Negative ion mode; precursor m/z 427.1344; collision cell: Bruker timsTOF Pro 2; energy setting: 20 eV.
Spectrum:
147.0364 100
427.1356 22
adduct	[M-H]-
formula	C22H22ClFN4O2
fragments	147.0364 C8H4FN2-
smiles	O=C(NC1CCN(CCOc2ccc(Cl)cc2)CC1)c1cc2nccnc2cc1F
